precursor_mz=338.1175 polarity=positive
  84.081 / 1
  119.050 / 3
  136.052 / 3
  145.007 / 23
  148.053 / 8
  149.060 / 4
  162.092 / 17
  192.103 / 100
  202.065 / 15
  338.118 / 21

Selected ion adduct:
[M+H]+
What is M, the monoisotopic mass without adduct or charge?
337.1096
Molecular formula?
C15H19N3O4S
For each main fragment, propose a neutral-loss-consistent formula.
192.103 C11H14NO2+, 162.092 C10H12NO+, 149.060 C9H9O2+, 148.053 C4H10N3OS+, 145.007 C4H5N2O2S+
Which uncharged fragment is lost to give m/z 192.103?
C4H6N2O2S
What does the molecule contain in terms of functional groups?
sulfonamide, benzene ring, pyrazole
SMILES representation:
CCN(CC1COc2ccccc2O1)S(=O)(=O)c1cnn(C)c1
Instrument:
Bruker timsTOF Pro 2
Energy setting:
20 eV
CCS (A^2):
165.2
